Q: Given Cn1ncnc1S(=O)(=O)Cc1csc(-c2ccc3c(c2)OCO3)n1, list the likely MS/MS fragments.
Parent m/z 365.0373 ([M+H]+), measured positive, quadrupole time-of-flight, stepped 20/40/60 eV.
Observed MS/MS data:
70.9959;10
121.0640;10
148.0399;31
154.0440;5
188.0172;3
218.0277;100
234.0228;2
301.0758;50
365.0378;27
